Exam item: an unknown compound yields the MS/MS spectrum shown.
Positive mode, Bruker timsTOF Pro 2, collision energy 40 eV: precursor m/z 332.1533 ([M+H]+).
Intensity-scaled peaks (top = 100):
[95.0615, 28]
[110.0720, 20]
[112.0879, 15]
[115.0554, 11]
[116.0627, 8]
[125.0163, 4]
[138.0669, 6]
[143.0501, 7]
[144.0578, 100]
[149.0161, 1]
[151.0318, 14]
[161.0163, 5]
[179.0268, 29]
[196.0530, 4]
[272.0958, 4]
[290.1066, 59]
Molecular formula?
C18H22ClN3O
SMILES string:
Cc1nn(C(C)C)c(C)c1NC(=O)C1CC1c1cccc(Cl)c1
What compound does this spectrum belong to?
2-(3-chlorophenyl)-N-[3,5-dimethyl-1-(propan-2-yl)-1H-pyrazol-4-yl]cyclopropane-1-carboxamide
